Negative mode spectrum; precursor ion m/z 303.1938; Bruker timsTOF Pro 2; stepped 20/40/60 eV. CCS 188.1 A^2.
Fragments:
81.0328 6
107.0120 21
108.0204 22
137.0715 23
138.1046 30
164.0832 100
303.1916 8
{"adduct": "[M-H]-", "candidate_formulas": "C15H24N6O (-0.3 ppm), C17H27F3O (-1.1 ppm), C15H32N2S2 (+1.3 ppm), C12H25FN6O2 (-4.0 ppm), C14H29ClN4O (-6.3 ppm); 13 CHNOPSFCl formulas within 10 ppm", "formula": "C15H24N6O", "precursor_ion": "C15H23N6O-", "fragments": "164.0832 C8H10N3O-, 138.1046 C7H12N3-, 137.0715 C7H9N2O-, 108.0204 C4H2N3O-, 107.0120 C4HN3O-", "smiles": "CC(C)Cn1cc(NC(=O)Nc2cnn(CC(C)C)c2)cn1"}
